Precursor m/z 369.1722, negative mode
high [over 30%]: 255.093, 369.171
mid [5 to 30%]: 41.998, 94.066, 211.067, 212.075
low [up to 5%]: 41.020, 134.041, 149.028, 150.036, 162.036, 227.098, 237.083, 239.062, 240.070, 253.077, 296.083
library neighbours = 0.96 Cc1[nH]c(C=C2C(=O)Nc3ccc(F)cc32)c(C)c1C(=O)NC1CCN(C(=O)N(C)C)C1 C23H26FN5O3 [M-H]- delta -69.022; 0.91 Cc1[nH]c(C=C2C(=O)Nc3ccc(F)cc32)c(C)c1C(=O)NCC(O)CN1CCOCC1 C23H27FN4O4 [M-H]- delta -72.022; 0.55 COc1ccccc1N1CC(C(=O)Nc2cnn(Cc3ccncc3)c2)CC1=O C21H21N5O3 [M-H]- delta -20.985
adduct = [M-H]-
neutral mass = 370.1805
formula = C20H23FN4O2
fragments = 212.075 C13H9FN2-, 94.066 C6H8N-, 41.998 CNO-
class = Indoles and derivatives / Indolines
smiles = CCNCCNC(=O)c1c(C)[nH]c(C=C2C(=O)Nc3ccc(F)cc32)c1C
name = N-Desethyl Sunitinib
instrument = Orbitrap ID-X, MSn scans merged into one pseudo-MS2
collision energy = merged NCE 20/40/45/60
